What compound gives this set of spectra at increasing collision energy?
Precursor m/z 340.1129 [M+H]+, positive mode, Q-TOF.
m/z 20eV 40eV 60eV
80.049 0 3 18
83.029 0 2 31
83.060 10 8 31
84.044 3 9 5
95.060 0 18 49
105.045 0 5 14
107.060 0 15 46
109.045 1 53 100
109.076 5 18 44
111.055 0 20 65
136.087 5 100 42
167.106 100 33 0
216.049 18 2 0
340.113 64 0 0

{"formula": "C15H18FN3O3S", "smiles": "Cc1c(F)cccc1S(=O)(=O)N1CCOC(c2cnn(C)c2)C1"}
